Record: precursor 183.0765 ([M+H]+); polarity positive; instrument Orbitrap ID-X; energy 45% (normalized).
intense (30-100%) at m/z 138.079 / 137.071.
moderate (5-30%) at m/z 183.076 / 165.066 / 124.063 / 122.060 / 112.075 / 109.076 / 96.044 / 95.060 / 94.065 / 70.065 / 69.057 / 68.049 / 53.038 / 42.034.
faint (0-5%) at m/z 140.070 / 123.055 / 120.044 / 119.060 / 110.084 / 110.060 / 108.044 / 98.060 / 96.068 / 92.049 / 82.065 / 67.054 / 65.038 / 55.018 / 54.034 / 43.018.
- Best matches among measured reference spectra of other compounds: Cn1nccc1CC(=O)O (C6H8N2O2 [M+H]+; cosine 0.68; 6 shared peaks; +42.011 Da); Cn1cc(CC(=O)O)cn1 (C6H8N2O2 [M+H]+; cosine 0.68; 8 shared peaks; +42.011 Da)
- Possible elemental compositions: C8H10N2O3 (+0.4 ppm), C6H12F2N2S (+1.6 ppm)
- What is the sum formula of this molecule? C8H10N2O3
- Assigned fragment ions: 138.079 C7H10N2O+, 137.071 C7H9N2O+, 124.063 C6H8N2O+, 109.076 C6H9N2+, 95.060 C5H7N2+
- Tentative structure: Cc1nc(=O)[nH]c(C)c1CC(=O)O
